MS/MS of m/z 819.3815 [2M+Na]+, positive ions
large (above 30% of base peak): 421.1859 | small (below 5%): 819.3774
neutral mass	398.1954
formula	C21H26N4O4
smiles	Cc1nnc2n1CC(C(=O)NCC1(c3ccc4c(c3)OCO4)CCOCC1)CC2
instrument	Bruker timsTOF Pro 2
collision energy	stepped 20/40/60 eV
ccs	278.8
